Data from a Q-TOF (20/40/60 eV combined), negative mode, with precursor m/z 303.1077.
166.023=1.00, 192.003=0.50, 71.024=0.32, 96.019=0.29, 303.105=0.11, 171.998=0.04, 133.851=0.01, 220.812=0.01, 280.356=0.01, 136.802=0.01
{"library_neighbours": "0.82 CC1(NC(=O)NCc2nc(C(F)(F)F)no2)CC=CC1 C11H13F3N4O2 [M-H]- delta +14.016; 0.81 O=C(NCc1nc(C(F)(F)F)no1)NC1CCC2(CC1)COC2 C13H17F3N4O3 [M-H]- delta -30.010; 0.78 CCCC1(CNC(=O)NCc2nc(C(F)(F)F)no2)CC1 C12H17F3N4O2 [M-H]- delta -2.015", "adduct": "[M-H]-", "formula": "C12H15F3N4O2", "smiles": "O=C(NCc1nc(C(F)(F)F)no1)NC1CCC=CCC1", "name": "1-(cyclohept-4-en-1-yl)-3-{[3-(trifluoromethyl)-1,2,4-oxadiazol-5-yl]methyl}urea"}
